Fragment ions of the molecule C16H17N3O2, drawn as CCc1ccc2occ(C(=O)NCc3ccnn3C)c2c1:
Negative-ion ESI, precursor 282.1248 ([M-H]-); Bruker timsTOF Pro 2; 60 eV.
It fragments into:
below 5%: [101.040 [C8H5-]]
5-30%: [145.066 [C10H9O-]]
above 30% of base peak: [130.042]
CCS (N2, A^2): 170.2
